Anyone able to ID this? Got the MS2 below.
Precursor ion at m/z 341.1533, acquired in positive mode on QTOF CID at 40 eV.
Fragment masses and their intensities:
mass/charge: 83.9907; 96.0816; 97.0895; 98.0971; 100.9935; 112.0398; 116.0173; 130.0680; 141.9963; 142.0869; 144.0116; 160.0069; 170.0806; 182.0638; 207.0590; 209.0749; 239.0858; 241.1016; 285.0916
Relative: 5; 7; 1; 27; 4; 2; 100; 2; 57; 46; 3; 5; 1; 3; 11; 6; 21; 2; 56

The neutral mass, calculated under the [M+H]+ assumption, is 341.1533 - 1.0073 = 340.1460 Da.
For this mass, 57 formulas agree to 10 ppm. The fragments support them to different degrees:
C16H24N2O4S +1.0 ppm, 99%
C10H25N6O3PS +4.0 ppm, 95%
C9H21FN8O3S +5.5 ppm, 84%
Formula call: C16H24N2O4S | +1.0 ppm | RDBE 6
Main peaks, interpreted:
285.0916 C12H17N2O4S+, loss of butene (C4H8)
239.0858 C11H15N2O2S+, loss of C5H10O2
207.0590 C10H11N2OS+, loss of C6H14O3
142.0869 C7H12NO2+, loss of C9H13NO2S
141.9963 C5H4NO2S+, loss of C11H21NO2
116.0173 C4H6NOS+, loss of C12H19NO3
98.0971 C6H12N+, loss of C10H13NO4S
Explained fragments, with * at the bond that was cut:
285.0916 *OC(=O)C1C(C)CCCN1C(=O)c1cc(OC)ns1
239.0858 *C1C(C)CCCN1C(=O)c1cc(OC)ns1
207.0590 *c1cc(C(=O)N2CCCC(C)C2*)sn1
142.0869 *OC(=O)C1C(C)CCCN1*
Best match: COc1cc(C(=O)N2CCCC(C)C2C(=O)OC(C)(C)C)sn1 [C16H24N2O4S]
